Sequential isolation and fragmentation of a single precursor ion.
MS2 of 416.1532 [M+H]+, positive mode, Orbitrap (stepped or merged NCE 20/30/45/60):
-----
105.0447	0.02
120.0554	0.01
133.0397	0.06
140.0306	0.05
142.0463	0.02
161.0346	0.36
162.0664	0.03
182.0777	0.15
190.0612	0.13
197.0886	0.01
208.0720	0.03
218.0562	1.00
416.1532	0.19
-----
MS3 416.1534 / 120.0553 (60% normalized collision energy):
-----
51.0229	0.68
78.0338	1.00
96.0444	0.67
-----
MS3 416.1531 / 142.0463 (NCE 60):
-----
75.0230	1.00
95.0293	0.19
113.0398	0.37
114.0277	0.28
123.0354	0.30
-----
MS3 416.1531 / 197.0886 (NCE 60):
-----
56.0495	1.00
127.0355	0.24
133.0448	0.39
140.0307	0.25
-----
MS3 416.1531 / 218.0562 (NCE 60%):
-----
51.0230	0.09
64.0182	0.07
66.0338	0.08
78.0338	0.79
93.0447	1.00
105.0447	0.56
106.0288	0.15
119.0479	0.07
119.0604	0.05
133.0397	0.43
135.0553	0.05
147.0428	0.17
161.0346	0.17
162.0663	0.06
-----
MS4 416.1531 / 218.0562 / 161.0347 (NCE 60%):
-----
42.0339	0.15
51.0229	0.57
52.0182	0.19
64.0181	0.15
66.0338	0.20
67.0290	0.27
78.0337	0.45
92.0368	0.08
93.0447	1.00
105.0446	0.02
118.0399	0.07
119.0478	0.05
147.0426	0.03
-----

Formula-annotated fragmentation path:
C20H20F2N5O3+, minus C13H14N4O3 gives C7H6F2N+
C20H20F2N5O3+, minus C10H9N3O3 gives C10H11F2N2+
C20H20F2N5O3+, minus C10H12F2N2 gives C10H8N3O3+, minus C2H3NO gives C8H5N2O2+
formula	C20H19F2N5O3
smiles	Cn1c(=O)c2cc(C(=O)NC3CCN(c4ccc(F)cc4F)C3)cnc2n(C)c1=O
